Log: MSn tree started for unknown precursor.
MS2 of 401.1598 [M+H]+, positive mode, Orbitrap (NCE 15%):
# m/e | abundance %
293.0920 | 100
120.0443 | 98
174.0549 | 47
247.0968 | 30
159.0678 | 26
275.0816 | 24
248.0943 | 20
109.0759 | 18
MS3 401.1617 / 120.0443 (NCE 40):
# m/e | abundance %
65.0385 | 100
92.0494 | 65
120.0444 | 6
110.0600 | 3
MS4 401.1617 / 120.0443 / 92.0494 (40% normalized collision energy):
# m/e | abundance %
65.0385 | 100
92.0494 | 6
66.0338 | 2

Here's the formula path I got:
C23H21N4O3+, minus C16H15N3O2 gives C7H6NO+, minus CO gives C6H6N+
1. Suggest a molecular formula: C23H20N4O3
2. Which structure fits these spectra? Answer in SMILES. Cc1ccnc(NC(c2ccccc2[N+](=O)[O-])c2ccc3ccc(C)nc3c2O)c1
3. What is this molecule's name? BoNT-IN-1
